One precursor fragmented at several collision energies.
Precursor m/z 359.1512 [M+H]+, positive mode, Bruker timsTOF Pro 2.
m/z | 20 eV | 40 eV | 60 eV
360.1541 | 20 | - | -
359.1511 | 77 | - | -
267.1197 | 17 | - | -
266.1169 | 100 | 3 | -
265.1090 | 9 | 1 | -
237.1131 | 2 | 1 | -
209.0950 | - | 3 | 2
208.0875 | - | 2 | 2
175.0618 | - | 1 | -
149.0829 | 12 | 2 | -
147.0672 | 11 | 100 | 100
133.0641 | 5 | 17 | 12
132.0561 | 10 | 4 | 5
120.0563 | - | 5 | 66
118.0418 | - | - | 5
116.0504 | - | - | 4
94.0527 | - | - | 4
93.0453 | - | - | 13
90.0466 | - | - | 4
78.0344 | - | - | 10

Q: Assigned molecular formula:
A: C21H18N4O2
Q: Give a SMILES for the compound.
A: n1nc(CNC(=O)C(Oc2ccccc2)c2ccccc2)n2ccccc12
